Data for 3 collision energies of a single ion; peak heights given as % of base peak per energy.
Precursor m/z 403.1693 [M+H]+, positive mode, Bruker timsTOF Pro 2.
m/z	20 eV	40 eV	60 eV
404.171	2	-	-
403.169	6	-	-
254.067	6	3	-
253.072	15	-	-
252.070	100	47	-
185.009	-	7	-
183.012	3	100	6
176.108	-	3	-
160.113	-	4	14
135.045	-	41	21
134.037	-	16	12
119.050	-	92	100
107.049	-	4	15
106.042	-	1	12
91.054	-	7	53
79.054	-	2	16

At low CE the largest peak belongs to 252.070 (C12H14NO3S+); by high CE, 119.050 (C8H7O+) is largest.
Neutral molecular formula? C21H26N2O4S
Which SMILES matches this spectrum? CCCOc1ccccc1NC(=O)c1cc(S(=O)(=O)N2CCCC2)ccc1C
